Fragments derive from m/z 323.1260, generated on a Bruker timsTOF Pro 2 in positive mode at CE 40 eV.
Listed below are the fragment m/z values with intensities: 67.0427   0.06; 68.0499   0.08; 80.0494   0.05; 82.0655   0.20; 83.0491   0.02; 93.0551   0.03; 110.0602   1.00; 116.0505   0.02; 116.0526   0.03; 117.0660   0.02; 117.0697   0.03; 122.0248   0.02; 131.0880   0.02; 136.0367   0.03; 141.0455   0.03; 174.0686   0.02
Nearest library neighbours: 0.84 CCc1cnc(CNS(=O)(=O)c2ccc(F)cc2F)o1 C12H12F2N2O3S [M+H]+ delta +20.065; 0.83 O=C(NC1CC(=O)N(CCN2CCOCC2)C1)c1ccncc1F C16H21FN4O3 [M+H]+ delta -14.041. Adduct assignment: [M+H]+. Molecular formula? C16H14N6O2. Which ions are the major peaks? 110.0602 C6H8NO+; 82.0655 C5H8N+; 80.0494 C5H6N+; 68.0499 C4H6N+; 67.0427 C4H5N+. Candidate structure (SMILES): CCc1cnc(Cn2cnc3c(nnn3-c3ccccc3)c2=O)o1.
